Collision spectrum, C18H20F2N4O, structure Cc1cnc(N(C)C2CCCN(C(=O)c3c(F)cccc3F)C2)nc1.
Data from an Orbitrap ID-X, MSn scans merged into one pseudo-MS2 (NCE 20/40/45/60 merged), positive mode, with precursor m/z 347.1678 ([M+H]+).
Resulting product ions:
62.0150 (3), 63.0228 (63, C5H3+), 83.0291 (3), 93.0134 (8, C6H2F+), 111.0241 (6), 113.0197 (8, C6H3F2+), 124.0868 (6, C6H10N3+), 131.0303 (6), 141.0146 (100, C7H3F2O+), 141.0256 (42), 148.0867 (3, C8H10N3+), 224.0881 (22, C12H12F2NO+), 347.1673 (39, C18H21F2N4O+)
